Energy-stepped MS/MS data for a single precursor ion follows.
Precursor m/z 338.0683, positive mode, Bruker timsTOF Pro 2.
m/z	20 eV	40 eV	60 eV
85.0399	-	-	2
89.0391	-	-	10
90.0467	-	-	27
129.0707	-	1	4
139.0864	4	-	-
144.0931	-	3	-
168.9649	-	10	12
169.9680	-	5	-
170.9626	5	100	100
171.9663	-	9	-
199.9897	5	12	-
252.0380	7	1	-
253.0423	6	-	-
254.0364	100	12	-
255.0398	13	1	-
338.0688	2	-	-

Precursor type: [M+H]+
Fragment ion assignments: 90.0467 C7H6+, 89.0391 C7H5+
Top-ranked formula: C13H14F3NO4S
Output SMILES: Cc1ccc(S(=O)(=O)NC2CC(C(=O)O)C2)cc1C(F)(F)F
Identity: 3-[4-methyl-3-(trifluoromethyl)benzenesulfonamido]cyclobutane-1-carboxylic acid
